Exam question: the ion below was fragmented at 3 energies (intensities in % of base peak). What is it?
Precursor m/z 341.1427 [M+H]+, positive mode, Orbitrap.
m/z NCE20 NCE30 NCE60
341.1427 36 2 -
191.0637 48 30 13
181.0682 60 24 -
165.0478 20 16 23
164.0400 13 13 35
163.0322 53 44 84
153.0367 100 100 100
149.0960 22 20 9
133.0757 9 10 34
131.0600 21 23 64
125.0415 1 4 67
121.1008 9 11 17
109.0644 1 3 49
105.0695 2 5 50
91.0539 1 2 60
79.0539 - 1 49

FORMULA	C18H20N4OS
SMILES	Cc1ccc(-n2nnnc2SCCOc2ccc(C)c(C)c2)cc1
